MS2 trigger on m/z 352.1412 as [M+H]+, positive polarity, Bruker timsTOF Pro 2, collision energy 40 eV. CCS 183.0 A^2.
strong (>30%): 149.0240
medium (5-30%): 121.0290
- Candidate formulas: C11H23ClN7O2P (0.0 ppm), C18H17N5O3 (+2.2 ppm), C11H25F3N3O2PS (-5.1 ppm), C17H21NO7 (+6.0 ppm); 65 CHNOPSFCl formulas within 10 ppm
- Top-ranked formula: C18H17N5O3
- Main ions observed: 149.0240 C8H5O3+; 121.0290 C7H5O2+
- Inferred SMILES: CC(C)n1nnnc1-c1ccccc1NC(=O)c1ccc2c(c1)OCO2
